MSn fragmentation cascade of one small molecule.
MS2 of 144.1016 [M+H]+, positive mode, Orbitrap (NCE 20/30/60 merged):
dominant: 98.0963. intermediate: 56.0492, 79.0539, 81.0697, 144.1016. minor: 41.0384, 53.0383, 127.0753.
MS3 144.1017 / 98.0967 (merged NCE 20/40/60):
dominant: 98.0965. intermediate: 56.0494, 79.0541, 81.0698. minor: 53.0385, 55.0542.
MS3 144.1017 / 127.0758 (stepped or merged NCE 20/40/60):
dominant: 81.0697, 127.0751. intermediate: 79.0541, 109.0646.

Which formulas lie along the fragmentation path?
C7H14NO2+, minus CH2O2 gives C6H12N+
C7H14NO2+, minus H3N gives C7H11O2+
What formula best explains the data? C7H13NO2. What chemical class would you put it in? Organic acids and derivatives / Carboxylic acids and derivatives. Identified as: 1-Aminocyclohexanecarboxylic acid. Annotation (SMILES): NC1(C(=O)O)CCCCC1.
